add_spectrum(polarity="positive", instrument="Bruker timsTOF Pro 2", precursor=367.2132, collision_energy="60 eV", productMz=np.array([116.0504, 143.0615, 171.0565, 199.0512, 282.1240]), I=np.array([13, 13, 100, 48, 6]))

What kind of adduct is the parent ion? [M+H]+
Exact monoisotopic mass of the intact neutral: 366.2056
Molecular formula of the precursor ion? C21H27N4O2+
Q: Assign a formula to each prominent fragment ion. 199.0512 C11H7N2O2+; 171.0565 C10H7N2O+; 143.0615 C9H7N2+
Note: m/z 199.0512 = C11H7N2O2+
What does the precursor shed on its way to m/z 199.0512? C10H20N2
Which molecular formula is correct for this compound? C21H26N4O2
Calc. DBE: 11
Substructure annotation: amide; tertiary amine; benzene ring; piperidine; pyrrolidine
Connectivity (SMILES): O=C(c1cccc(Oc2cnccn2)c1)N1CCCC1CN1CCCCC1
